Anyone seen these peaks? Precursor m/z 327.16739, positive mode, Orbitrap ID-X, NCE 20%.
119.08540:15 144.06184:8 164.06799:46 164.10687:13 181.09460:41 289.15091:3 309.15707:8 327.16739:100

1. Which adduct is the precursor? [M+H]+
2. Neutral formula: C17H21F3N2O
3. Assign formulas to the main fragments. 309.15707 C17H20F3N2+, 289.15091 C17H19F2N2+, 181.09460 C7H12F3N2+, 164.10687 C10H14NO+, 164.06799 C7H9F3N+, 144.06184 C7H8F2N+, 119.08540 C9H11+
4. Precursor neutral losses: H2O (water) to 309.15707
5. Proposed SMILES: c1(CC)cccc(CC(=O)NCC23CNCC2(C(F)(F)F)C3)c1
